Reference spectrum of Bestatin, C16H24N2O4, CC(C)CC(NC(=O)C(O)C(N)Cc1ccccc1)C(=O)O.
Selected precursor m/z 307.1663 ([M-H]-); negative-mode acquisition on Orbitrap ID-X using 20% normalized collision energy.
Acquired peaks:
114.0923 3
130.0871 12
144.1028 7
188.0924 2
263.1754 8
307.1648 100
